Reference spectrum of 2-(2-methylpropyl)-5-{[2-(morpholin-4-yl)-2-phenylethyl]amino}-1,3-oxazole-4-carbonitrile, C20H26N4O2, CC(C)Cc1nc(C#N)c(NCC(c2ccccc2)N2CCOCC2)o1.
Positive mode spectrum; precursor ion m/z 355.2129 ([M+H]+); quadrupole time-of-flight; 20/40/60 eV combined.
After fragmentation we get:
big peaks, >30% at m/z 88.0761 [C4H10NO+] / 149.0717 [C8H9N2O+] / 185.0719 / 268.1455 [C16H18N3O+] / 355.2134 [C20H27N4O2+].
mid-size peaks, 5-30% at m/z 79.0293 [C4H3N2+] / 91.0546 [C7H7+] / 103.0547 [C8H7+] / 107.0244 [C5H3N2O+] / 115.0547 [C9H7+] / 118.0659 [C8H8N+] / 128.0499 [C9H6N+] / 130.0659 [C9H8N+] / 142.0659 [C10H8N+] / 157.0770 [C10H9N2+] / 225.0911 / 233.1294 [C13H17N2O2+].
small peaks, <5% at m/z 140.0501 / 190.1232 [C12H16NO+].
Ion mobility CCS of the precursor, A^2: 191.0
